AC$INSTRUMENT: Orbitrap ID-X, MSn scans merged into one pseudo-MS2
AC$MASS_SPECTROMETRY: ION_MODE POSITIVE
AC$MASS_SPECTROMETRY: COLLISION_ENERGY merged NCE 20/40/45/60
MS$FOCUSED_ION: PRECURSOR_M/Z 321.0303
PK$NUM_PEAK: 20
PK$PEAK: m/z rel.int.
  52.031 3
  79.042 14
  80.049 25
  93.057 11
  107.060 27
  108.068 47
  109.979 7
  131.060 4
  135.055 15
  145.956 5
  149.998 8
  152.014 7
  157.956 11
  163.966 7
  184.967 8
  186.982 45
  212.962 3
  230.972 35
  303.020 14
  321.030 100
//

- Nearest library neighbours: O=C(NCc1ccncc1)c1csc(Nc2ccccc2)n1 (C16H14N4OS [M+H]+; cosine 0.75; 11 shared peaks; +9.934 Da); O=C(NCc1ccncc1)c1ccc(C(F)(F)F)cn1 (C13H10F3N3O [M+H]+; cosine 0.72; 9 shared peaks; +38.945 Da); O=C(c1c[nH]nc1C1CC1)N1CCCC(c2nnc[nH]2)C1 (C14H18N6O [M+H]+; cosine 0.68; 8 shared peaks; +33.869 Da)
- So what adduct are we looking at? [M+H]+
- Assigned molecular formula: C14H10Cl2N4O
- Groups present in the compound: amide, pyridine, imidazole, aryl chloride
- Translate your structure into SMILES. O=C(NCc1ccncc1)c1cn2cc(Cl)cc(Cl)c2n1
